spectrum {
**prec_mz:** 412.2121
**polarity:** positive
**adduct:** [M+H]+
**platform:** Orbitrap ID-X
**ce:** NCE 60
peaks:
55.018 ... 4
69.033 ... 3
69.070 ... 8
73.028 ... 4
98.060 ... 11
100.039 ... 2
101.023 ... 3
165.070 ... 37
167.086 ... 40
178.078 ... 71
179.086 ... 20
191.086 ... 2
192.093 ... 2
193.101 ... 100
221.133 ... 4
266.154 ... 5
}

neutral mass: 411.2046
formula: C24H29NO5
fragments: 193.101 C15H13+, 178.078 C14H10+, 167.086 C13H11+
name: Sacubitril
smiles: CCOC(=O)C(C)CC(Cc1ccc(-c2ccccc2)cc1)NC(=O)CCC(=O)O
